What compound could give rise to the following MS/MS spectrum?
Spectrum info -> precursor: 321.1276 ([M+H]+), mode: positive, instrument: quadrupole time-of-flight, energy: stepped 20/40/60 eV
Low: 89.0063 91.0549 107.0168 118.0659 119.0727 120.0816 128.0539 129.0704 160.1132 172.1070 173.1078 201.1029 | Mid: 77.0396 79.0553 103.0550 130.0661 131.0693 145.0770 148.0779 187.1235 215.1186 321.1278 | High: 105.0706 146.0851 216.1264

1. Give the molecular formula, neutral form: C16H20N2O3S
2. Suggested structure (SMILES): Cc1ccccc1Cc1noc(C(C)(C)S(=O)(=O)C2CC2)n1
